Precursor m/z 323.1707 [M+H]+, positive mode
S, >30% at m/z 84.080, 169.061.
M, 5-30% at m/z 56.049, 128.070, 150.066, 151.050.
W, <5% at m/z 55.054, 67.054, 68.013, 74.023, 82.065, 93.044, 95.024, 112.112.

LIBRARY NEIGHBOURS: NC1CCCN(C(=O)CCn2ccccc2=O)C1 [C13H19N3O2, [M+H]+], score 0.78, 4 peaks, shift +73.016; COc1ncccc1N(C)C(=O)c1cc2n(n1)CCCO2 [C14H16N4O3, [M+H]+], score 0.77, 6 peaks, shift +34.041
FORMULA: C15H22N4O4
FRAGMENTS: 169.061 C7H9N2O3+; 151.050 C7H7N2O2+; 84.080 C5H10N+
DIAGNOSTIC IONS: 84.080 = tetrahydropyridinium (piperidine type)
GROUPS: amide, carbamate, piperidine, pyrazole
SMILES: C1CC(NC(=O)c2cc3n(n2)CCCO3)CCN1C(=O)OCC
INSTRUMENT: Orbitrap ID-X
COLLISION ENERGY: 60% (normalized)
